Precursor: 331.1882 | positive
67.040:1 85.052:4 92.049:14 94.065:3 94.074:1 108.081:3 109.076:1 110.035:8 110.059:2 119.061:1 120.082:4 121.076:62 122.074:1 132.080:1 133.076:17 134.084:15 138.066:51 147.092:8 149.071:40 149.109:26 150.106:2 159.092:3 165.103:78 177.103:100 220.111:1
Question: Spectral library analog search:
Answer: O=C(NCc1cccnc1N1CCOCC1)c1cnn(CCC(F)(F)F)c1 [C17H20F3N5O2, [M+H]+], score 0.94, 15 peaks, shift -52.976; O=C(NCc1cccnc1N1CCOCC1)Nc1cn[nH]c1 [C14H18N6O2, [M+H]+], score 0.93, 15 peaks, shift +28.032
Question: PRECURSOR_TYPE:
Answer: [M+H]+
Question: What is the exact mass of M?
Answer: 330.1804
Question: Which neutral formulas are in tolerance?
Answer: C16H22N6O2 (+1.5 ppm), C17H31O2PS (+8.1 ppm), C10H27ClN6O4 (+8.2 ppm); 36 CHNOPSFCl formulas within 10 ppm
Question: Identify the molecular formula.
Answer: C16H22N6O2
Question: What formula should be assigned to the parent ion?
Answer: C16H23N6O2+
Question: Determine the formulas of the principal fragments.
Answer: 177.103 C10H13N2O+, 165.103 C9H13N2O+, 149.109 C9H13N2+, 149.071 C8H9N2O+, 138.066 C6H8N3O+, 134.084 C8H10N2+, 133.076 C8H9N2+, 121.076 C7H9N2+
Question: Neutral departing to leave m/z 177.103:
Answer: C6H10N4O
Question: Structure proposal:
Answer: CCn1cc(NC(=O)NCc2cccnc2N2CCOCC2)cn1
Question: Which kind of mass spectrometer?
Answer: Bruker timsTOF Pro 2
Question: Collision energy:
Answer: 40 eV
Question: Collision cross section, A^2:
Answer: 180.8
